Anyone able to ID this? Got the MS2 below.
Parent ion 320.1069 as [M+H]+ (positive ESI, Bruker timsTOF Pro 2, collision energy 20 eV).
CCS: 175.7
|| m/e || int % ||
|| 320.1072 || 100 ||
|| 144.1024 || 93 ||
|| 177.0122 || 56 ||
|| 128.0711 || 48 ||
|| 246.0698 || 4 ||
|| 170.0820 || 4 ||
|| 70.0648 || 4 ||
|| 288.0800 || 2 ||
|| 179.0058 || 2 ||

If [M+H]+ is correct, the neutral compound is 320.1069 - 1.0073 = 319.0996 Da.
Candidates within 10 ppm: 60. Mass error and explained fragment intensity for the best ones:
C9H16F3N3O6 +1.6 ppm, 93%
C15H17N3O3S +1.8 ppm, 97%
C14H19ClFNO4 +3.0 ppm, 97%
C13H19FNO5P +3.6 ppm, 97%
C9H18N7O2PS +5.0 ppm, 97%
Candidate C15H17N3O3S preferred (+1.8 ppm, RDBE 9); candidates such as C14H19ClFNO4 achieve the same coverage only with more heteroatom kinds.
Consistent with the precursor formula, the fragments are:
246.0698 C12H12N3OS+, loss of C3H6O2
177.0122 C8H5N2OS+, loss of C7H13NO2
170.0820 C8H12NO3+, loss of C7H6N2S
144.1024 C7H14NO2+, loss of C8H4N2OS
128.0711 C6H10NO2+, loss of C9H8N2OS
70.0648 C4H8N+, loss of C11H10N2O3S; pyrrolinium (proline/pyrrolidine immonium)
The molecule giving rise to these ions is COC(=O)CC1CCCN1C(=O)c1sc2ncccc2c1N (C15H17N3O3S).
